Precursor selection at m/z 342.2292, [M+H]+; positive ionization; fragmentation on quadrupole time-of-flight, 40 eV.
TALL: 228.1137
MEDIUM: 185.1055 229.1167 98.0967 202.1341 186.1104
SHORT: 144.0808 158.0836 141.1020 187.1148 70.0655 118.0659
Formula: C19H27N5O
Smiles: Cc1nccn1-c1ccc(C(C)NC(=O)NC2CCN(C)CC2)cc1
